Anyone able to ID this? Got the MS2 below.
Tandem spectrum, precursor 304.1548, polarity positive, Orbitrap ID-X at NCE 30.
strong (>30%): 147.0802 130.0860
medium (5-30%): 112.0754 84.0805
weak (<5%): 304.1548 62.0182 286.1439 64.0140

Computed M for [M+H]+: 304.1548 - 1.0073 = 303.1475
My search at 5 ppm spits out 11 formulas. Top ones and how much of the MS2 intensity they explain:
C10H21N7O2S -0.7 ppm, 99%
C8H23FN5O4P +1.2 ppm, 91%
C17H21NO4 +1.5 ppm, 99%
C11H22N5O3P +4.9 ppm, 98%
Parsimony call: C17H21NO4 (+1.5 ppm, RDBE 8) beats C10H21N7O2S, which covers the fragments equally but needs more heteroatom kinds.
The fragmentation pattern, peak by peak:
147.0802 C10H11O+, loss of C7H11NO3
130.0860 C6H12NO2+, loss of C11H10O2
112.0754 C6H10NO+, loss of C11H12O3
84.0805 C5H10N+, loss of C12H12O4; tetrahydropyridinium (piperidine type)
Bond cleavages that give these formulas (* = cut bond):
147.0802 *C1CCCc2c(O)cccc21
130.0860 *N1CCCC(C(=O)O)C1
84.0805 *C1CCCN(*)C1
Note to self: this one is O=C(O)C1CCCN(C(=O)C2CCCc3c(O)cccc32)C1, C17H21NO4.
